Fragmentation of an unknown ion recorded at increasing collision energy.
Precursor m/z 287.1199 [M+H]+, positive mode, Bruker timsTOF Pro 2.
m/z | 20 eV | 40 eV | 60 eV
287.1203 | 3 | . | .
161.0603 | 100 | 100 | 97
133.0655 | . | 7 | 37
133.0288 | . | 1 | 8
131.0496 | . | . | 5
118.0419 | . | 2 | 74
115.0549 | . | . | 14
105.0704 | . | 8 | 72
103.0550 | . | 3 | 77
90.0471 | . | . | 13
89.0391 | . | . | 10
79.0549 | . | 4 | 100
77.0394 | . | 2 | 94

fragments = 161.0603 C10H9O2+; 105.0704 C8H9+
formula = C16H15FN2O2
smiles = CC1COc2ccc(C(=O)NCc3ncccc3F)cc21
